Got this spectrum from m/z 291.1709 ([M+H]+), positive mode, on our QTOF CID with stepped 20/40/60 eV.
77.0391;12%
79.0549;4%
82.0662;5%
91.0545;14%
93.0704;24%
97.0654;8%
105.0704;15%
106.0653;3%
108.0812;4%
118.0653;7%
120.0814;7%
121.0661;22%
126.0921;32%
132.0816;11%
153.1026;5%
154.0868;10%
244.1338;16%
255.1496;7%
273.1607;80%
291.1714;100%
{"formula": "C16H22N2O3", "groups": "amide, alcohol, secondary amine, benzene ring, pyrrolidine", "smiles": "O=C(NCc1ccccc1CO)C12CCOCC1CNC2"}
